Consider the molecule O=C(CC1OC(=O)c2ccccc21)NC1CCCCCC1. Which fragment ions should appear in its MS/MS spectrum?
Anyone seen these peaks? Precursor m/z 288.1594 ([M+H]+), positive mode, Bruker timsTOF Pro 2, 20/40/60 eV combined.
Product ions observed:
{"mz": [77.039,97.102,103.055,131.050,133.029,149.061,175.040,192.066],
 "intensity": [185,187,489,999,635,823,573,518],
 "ion": ["C6H5+","C7H13+","C8H7+","C9H7O+","C8H5O2+","C9H9O2+","C10H7O3+","C10H10NO3+"]}
